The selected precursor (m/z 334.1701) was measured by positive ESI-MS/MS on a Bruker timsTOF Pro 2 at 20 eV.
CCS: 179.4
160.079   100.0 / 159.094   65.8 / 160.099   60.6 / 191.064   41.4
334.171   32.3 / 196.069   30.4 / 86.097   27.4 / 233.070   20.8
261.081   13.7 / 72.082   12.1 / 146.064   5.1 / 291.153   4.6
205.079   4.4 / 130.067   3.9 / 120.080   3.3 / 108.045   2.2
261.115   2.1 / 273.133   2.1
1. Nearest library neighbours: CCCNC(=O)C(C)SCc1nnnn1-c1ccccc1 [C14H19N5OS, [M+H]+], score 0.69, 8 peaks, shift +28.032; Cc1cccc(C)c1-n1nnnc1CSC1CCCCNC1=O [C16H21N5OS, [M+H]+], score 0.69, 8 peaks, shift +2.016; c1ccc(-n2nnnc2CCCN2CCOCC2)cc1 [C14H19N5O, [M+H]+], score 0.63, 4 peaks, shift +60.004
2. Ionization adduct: [M+H]+
3. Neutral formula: C16H23N5OS
4. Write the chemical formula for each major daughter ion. 261.081 C12H13N4OS+; 160.079 C7H14NOS+; 146.064 C6H12NOS+; 86.097 C5H12N+; 72.082 C4H10N+
5. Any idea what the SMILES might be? CCN(CC)C(=O)CSCc1nnnn1-c1c(C)cccc1C
6. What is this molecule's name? 2-({[1-(2,6-dimethylphenyl)-1H-1,2,3,4-tetrazol-5-yl]methyl}sulfanyl)-N,N-diethylacetamide
